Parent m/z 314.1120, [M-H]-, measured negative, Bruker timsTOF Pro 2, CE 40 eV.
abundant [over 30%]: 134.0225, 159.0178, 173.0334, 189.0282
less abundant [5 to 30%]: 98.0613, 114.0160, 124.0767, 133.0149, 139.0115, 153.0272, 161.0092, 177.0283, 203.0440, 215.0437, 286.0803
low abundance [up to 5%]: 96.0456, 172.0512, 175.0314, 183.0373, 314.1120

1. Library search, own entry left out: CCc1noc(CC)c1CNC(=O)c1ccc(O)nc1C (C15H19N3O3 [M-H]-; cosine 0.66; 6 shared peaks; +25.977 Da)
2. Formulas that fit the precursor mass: C14H16F3N3O2 (-0.6 ppm), C11H26ClN3OS2 (-4.1 ppm), C12H15F6N3 (+7.2 ppm), C10H21NO10 (+8.7 ppm); 43 CHNOPSFCl formulas within 10 ppm
3. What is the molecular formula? C14H16F3N3O2
4. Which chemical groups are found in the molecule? amide; trifluoromethyl
5. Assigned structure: O=C(NC1CN(C(=O)c2c[nH]c(C(F)(F)F)c2)C1)C1CCC1
